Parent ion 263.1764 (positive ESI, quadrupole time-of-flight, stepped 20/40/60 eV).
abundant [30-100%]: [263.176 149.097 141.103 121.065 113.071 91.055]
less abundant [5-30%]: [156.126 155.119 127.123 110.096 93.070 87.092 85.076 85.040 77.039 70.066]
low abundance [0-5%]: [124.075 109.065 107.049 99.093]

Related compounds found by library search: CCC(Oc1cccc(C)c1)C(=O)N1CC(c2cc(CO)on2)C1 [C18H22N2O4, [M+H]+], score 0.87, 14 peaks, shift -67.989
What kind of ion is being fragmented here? [M+H]+
Exact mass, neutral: 262.1681
What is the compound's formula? C15H22N2O2
Calculated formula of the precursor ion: C15H23N2O2+
Interpreted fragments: 156.126 C8H16N2O+, 149.097 C10H13O+, 141.103 C7H13N2O+, 127.123 C7H15N2+, 121.065 C8H9O+, 113.071 C5H9N2O+, 91.055 C7H7+, 87.092 C4H11N2+
Signature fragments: 70.066 = pyrrolinium (proline/pyrrolidine immonium)
SMILES: CCC(Oc1cccc(C)c1)C(=O)N1CCC(N)C1
Compound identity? 1-[(3R)-3-aminopyrrolidin-1-yl]-2-(3-methylphenoxy)butan-1-one
